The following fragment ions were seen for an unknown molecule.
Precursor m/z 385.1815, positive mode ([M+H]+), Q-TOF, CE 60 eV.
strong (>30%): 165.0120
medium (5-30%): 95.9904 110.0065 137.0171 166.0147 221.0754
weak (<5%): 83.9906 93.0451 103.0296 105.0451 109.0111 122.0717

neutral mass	384.1732
precursor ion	C19H25N6OS+
fragments	221.0754 C11H13N2OS+; 165.0120 C7H5N2OS+; 137.0171 C6H5N2S+
formula	C19H24N6OS
rdbe	11
groups	amide, aniline nitrogen, piperazine, thiophene, pyrazole, pyrimidine
smiles	Cc1nn(CC(C)C)c2sc(C(=O)N3CCN(c4ncccn4)CC3)cc12
name	2-{4-[3-methyl-1-(2-methylpropyl)-1H-thieno[2,3-c]pyrazole-5-carbonyl]piperazin-1-yl}pyrimidine
